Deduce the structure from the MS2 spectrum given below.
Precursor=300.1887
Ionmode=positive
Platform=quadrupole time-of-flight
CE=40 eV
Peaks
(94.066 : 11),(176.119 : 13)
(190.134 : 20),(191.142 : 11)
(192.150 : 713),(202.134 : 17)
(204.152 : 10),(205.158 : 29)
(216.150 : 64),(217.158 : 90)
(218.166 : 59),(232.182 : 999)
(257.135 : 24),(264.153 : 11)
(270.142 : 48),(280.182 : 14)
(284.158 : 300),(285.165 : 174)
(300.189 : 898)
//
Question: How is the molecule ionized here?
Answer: [M+H]+
Question: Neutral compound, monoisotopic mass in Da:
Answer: 299.1809
Question: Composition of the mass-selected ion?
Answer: C15H24F2N3O+
Question: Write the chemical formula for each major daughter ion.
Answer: 285.165 C14H21F2N3O+, 284.158 C14H20F2N3O+, 270.142 C13H18F2N3O+, 218.166 C13H20N3+
Question: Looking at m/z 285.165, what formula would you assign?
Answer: C14H21F2N3O+
Question: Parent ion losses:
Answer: CH3 (a methyl radical) to 285.165
Question: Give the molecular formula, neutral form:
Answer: C15H23F2N3O
Question: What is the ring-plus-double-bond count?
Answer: 5
Question: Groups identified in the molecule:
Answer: aniline nitrogen, pyrrolidine, pyrimidine
Question: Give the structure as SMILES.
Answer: CC(C)c1cc(N2CCC(OC(F)F)C2)nc(C(C)C)n1
Question: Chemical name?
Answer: 4-[(3S)-3-(difluoromethoxy)pyrrolidin-1-yl]-2,6-bis(propan-2-yl)pyrimidine
